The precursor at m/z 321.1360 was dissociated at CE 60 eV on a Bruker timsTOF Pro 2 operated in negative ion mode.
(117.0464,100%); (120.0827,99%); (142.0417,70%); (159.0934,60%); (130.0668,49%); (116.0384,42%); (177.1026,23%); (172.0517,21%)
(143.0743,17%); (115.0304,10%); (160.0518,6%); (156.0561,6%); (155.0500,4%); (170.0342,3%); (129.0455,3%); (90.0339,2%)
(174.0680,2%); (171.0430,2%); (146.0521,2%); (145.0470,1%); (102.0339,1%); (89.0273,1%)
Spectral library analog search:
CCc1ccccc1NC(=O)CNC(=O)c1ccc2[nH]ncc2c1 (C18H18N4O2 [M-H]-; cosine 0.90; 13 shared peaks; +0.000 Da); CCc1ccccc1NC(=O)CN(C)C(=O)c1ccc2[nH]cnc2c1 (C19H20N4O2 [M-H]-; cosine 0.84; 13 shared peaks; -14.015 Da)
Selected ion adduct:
[M-H]-
Candidate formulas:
C9H20FN8O2P (+0.6 ppm), C18H18N4O2 (+0.9 ppm), C18H23FO2S (+9.3 ppm), C10H19FN6O5 (+9.9 ppm); 40 CHNOPSFCl formulas within 10 ppm
What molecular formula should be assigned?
C18H18N4O2
What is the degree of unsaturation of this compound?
12
Candidate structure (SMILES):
Cc1cccc(C)c1NC(=O)CNC(=O)c1ccc2[nH]ncc2c1
Molecule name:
N-(2,6-dimethylphenyl)-2-[(1H-indazol-5-yl)formamido]acetamide
